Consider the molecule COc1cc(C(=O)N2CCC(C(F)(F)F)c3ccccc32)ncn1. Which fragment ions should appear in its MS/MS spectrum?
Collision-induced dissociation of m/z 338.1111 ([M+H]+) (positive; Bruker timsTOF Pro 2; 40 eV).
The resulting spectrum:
strong (>30%): 109.0401 [C5H5N2O+]
medium (5-30%): 338.1111 [C16H15F3N3O2+] 228.0626 [C11H9F3NO+] 201.0760 [C10H10F3N+] 200.0681 [C10H9F3N+] 137.0349 [C6H5N2O2+] 132.0816 82.0289
CCS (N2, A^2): 167.3
